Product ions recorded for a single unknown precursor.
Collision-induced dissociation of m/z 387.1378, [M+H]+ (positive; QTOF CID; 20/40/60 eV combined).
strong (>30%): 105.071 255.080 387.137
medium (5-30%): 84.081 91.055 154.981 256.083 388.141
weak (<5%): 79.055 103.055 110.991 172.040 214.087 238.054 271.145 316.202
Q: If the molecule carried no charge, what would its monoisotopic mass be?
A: 386.1300
Q: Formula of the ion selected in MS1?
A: C20H23N2O4S+
Q: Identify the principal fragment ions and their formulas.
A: 154.981 C6H3O3S+, 105.071 C8H9+, 84.081 C5H10N+
Q: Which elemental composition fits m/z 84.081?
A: C5H10N+
Q: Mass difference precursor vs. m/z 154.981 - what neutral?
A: C14H20N2O
Q: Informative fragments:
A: 91.055 = benzyl/tropylium; 84.081 = tetrahydropyridinium (piperidine type)
Q: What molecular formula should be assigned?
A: C20H22N2O4S
Q: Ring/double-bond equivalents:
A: 11
Q: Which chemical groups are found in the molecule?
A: carboxylic acid, amide, benzene ring, piperidine, thiophene
Q: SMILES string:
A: O=C(O)c1ccc(C(=O)NC2CCN(C(=O)CCc3ccccc3)CC2)s1
